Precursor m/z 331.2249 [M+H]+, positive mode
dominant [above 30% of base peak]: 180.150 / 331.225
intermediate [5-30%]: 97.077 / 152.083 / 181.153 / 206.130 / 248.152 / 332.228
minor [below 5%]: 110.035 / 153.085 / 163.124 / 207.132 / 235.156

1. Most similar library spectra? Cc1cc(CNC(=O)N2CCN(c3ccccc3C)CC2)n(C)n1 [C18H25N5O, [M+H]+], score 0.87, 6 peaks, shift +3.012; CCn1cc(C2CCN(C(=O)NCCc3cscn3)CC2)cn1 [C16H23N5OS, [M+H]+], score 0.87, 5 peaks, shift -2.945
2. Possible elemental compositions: C14H27FN6O2 (-1.0 ppm), C17H26N6O (+2.5 ppm), C15H31N4O2P (-2.5 ppm), C22H28F2 (+5.2 ppm), C12H26F4N6 (+6.4 ppm); 17 CHNOPSFCl formulas within 10 ppm
3. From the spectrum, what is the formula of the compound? C17H26N6O
4. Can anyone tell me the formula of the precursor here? C17H27N6O+
5. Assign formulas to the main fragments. 206.130 C11H16N3O+, 180.150 C10H18N3+, 152.083 C7H10N3O+
6. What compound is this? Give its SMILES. CCn1ccnc1C1CCCCN1C(=O)c1cnn(C(C)C)c1N
7. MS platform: Bruker timsTOF Pro 2
8. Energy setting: 20 eV
9. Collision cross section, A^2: 182.6
